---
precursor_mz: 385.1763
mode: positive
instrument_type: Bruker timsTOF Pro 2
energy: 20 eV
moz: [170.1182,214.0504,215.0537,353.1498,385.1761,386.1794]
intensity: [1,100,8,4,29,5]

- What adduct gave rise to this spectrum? [M+H]+
- Formula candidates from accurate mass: C21H24N2O5 (+1.3 ppm), C16H30F2N2O2S2 (-6.9 ppm), C17H34ClO3PS (+9.2 ppm); 96 CHNOPSFCl formulas within 10 ppm
- Give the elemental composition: C21H24N2O5
- What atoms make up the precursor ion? C21H25N2O5+
- Which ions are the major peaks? 353.1498 C20H21N2O4+; 214.0504 C12H8NO3+
- Groups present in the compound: ester; amide; methoxy; benzene ring; pyrrolidine; furan
- Elucidated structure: COC(=O)C1CCN(C(=O)c2cccc(NC(=O)c3ccco3)c2)C1C(C)C
